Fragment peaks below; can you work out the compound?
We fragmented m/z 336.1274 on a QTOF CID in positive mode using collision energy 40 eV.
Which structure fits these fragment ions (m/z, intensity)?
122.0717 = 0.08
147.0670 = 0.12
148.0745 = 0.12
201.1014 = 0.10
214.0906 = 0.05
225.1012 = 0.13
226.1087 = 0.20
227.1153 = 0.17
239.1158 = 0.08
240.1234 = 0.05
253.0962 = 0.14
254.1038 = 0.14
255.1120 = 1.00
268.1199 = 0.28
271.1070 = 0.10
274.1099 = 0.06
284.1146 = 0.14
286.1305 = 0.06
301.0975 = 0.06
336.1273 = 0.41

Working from [M+H]+: M = 336.1274 - 1.0073 = 335.1201 Da.
The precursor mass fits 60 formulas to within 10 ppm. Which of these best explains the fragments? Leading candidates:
C15H15F2N5O2 +2.2 ppm, 90%
C10H16ClF2N9 +4.8 ppm, 81%
C18H14FN5O +5.6 ppm, 78%
Preferred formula C15H15F2N5O2 -- +2.2 ppm, RDBE 10, strongest fragment support.
Candidate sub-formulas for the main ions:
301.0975 C14H12FN5O2+, loss of CH4F
284.1146 C14H14N5O2+, loss of CH2F2
274.1099 C13H13FN5O+, loss of C2H3FO
271.1070 C13H13N5O2+, loss of C2H3F2
254.1038 C13H12N5O+, loss of C2H4F2O
226.1087 C12H12N5+, loss of C3H4F2O2
147.0670 C7H7N4+, loss of C8H9F2NO2
Cleaved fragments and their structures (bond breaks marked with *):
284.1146 *Oc1ccc(Nc2nc(C)nc3c2cnn3C)cc1OC
147.0670 *c1nc(C)nc2c1cnn2C
The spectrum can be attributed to N-[4-(difluoromethoxy)-3-methoxyphenyl]-1,6-dimethyl-1H-pyrazolo[3,4-d]pyrimidin-4-amine, C15H15F2N5O2, COc1cc(Nc2nc(C)nc3c2cnn3C)ccc1OC(F)F.
